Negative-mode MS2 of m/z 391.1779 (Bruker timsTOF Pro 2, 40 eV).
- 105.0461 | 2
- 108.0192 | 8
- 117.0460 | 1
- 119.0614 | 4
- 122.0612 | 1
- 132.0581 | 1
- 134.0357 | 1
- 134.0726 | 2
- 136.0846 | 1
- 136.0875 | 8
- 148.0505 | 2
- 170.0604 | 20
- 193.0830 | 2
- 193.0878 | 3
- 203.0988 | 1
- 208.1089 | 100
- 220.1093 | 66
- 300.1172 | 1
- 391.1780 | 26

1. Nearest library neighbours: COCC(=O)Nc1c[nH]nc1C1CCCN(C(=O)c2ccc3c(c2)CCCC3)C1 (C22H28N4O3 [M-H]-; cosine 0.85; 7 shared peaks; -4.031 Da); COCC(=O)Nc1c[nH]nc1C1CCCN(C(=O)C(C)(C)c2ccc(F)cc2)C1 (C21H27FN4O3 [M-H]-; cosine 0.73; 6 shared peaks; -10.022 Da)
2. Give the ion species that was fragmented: [M-H]-
3. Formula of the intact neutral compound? C22H24N4O3
4. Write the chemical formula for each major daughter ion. 220.1093 C11H14N3O2-, 208.1089 C10H14N3O2-, 170.0604 C11H8NO-, 136.0875 C7H10N3-, 119.0614 C7H7N2-, 108.0192 C4H2N3O-
5. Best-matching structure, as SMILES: COCC(=O)Nc1c[nH]nc1C1CCCN(C(=O)c2ccc3ccccc3c2)C1
